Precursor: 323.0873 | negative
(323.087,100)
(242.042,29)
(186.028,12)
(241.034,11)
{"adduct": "[M-H]-", "formula": "C13H11F3N6O", "fragments": "242.042 C9H5F3N4O-; 186.028 C7H3F3N3-", "smiles": "O=C(Cn1ccnc1)NCc1nnc2cc(C(F)(F)F)ccn12", "instrument": "Orbitrap ID-X", "collision_energy": "NCE 20"}
